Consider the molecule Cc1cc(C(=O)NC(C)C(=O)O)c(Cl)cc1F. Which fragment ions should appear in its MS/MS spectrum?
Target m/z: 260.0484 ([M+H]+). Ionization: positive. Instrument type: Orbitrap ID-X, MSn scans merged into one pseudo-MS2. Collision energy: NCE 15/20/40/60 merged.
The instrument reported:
+++ 30-100% | 107.0291 143.0057 171.0007 182.0811
++ 5-30% | 83.0290 91.0541 93.0698 108.0369 116.9901 118.0650 166.0498 167.0576
